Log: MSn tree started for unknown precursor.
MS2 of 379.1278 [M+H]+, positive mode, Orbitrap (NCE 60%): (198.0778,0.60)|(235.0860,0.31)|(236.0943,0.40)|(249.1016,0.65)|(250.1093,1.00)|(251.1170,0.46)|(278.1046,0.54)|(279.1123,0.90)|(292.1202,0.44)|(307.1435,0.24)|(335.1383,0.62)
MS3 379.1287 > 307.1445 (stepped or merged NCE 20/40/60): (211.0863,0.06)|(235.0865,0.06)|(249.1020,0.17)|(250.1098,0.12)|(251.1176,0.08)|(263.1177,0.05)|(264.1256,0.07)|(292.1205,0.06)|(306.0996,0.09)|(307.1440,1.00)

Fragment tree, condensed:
C21H19N2O5+ -(C2O3)-> C19H19N2O2+
{"formula": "C21H18N2O5", "class": "Alkaloids and derivatives / Camptothecins", "np_class": "Alkaloids; Tryptophan alkaloids; Pyrroloquinoline alkaloids", "smiles": "CCC1(O)C(=O)OCc2c1cc1n(c2=O)Cc2cc3cc(OC)ccc3nc2-1", "name": "10-Methoxycamptothecin", "reported_from": "Nicotiana tabacum, Camptotheca acuminata"}
